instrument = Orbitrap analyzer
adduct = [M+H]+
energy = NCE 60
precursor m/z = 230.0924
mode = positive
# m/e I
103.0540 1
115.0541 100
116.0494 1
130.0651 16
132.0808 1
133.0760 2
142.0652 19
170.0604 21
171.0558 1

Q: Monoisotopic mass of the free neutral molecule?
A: 229.0851
Q: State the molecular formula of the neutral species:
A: C12H11N3O2
